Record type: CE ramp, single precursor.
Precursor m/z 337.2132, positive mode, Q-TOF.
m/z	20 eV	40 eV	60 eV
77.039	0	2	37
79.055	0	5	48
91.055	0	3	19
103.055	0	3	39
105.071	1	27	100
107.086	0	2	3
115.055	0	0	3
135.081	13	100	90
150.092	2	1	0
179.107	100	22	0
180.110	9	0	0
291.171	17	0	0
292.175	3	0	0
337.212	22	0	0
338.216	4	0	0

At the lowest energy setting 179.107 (C11H15O2+) is the base peak; at the highest, 105.071 (C8H9+) is.
adduct	[M+H]+
fragments	291.171 C16H23N2O3+; 179.107 C11H15O2+; 135.081 C9H11O+; 105.071 C8H9+; 103.055 C8H7+; 91.055 C7H7+; 79.055 C6H7+; 77.039 C6H5+
formula	C18H28N2O4
name	2-(1-{[3-(ethoxymethyl)-4-methoxyphenyl]methyl}-3-hydroxypiperidin-3-yl)acetamide
smiles	O(C)c1ccc(CN2CCCC(O)(CC(N)=O)C2)cc1COCC
